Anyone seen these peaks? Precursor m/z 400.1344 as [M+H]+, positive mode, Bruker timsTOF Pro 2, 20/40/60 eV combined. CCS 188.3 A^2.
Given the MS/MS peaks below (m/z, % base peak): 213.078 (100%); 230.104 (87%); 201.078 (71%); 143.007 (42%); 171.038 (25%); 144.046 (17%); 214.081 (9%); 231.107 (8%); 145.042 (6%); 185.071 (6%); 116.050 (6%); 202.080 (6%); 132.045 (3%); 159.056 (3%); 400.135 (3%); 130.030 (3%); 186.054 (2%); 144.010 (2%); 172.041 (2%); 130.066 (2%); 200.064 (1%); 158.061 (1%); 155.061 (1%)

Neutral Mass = 399.1262
Fragments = 230.104 C11H12N5O+; 213.078 C11H9N4O+; 201.078 C10H9N4O+
Formula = C20H19ClFN5O
Rdbe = 13
Smiles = Cn1c(=O)c2ccccc2n2c(CNC(C)(C)c3cccc(Cl)c3F)nnc12
